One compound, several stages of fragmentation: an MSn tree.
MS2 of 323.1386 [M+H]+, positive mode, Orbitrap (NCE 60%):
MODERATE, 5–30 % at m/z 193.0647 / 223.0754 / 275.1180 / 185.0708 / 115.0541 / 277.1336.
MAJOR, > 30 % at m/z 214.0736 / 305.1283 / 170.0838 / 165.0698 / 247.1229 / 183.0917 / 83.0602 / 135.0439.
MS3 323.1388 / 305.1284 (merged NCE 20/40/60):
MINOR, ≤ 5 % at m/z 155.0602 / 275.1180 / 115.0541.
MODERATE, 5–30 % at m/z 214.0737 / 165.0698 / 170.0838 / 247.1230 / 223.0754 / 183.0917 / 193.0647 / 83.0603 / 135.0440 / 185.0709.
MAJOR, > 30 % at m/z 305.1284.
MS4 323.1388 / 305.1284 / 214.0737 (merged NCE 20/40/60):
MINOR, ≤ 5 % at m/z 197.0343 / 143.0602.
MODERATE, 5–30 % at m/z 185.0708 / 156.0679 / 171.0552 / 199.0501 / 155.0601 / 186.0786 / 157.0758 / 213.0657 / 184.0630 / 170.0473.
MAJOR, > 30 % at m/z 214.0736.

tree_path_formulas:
C19H19N2O3+, minus H2O gives C19H17N2O2+, minus C7H7 gives C12H10N2O2+
{"formula": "C19H18N2O3", "smiles": "Cn1ccnc1CC(O)(c1ccccc1)c1ccc2c(c1)OCO2"}
